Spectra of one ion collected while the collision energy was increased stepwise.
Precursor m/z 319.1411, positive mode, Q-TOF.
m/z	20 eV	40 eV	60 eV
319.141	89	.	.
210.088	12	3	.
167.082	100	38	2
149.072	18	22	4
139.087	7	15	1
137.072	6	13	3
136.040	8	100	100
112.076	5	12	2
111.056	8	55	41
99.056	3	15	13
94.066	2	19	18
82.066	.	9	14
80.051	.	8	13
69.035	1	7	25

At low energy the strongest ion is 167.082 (C8H11N2O2+), but at high energy 136.040 (C7H6NO2+) outgrows it.
ADDUCT	[M+H]+
FORMULA	C15H18N4O4
SMILES	Cn1cc(OC2COCC2NC(=O)c2cc(C3CC3)on2)cn1
